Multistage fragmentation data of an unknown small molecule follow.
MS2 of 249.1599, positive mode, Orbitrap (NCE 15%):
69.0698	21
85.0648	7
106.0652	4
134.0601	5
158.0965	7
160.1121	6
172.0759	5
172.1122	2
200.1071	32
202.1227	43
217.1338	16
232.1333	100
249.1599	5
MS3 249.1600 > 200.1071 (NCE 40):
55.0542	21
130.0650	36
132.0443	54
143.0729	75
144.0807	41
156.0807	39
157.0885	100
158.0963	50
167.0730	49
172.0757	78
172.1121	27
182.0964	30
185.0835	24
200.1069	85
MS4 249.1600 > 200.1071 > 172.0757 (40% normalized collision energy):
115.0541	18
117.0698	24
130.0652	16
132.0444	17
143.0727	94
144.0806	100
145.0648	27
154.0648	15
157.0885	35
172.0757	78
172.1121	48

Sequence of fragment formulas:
C14H21N2O2+ -(CH7NO)-> C13H14NO+ -(C2H4)-> C11H10NO+
- Give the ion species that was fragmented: [M+H]+
- Elemental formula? C14H20N2O2
- Structural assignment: COC1(CC(=O)Nc2cccc(CN)c2)CCC1
